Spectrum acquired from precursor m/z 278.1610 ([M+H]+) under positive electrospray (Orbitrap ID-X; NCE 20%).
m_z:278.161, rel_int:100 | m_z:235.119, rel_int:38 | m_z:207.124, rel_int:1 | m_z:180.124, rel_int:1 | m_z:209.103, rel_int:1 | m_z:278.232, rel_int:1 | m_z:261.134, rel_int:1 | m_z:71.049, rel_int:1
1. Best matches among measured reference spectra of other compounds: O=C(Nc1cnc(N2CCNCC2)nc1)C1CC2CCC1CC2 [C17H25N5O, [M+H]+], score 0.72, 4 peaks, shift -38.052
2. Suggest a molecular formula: C13H19N5O2
3. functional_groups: amide; secondary amine; piperazine; pyrimidine
4. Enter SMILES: O=C(Nc1cnc(N2CCNCC2)nc1)C1CCCO1
